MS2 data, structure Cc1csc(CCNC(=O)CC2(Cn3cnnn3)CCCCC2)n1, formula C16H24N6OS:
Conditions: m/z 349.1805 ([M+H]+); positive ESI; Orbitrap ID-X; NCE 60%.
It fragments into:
169.0429 4 C7H9N2OS+
154.1224 6 C9H16NO+
153.1384 9
151.1227 3
143.0635 7 C6H11N2S+
126.0367 100 C6H8NS+
114.0367 38 C5H8NS+
109.1007 10 C8H13+
95.0850 10 C7H11+
81.0693 3 C6H9+
73.0101 10
67.0537 18 C5H7+
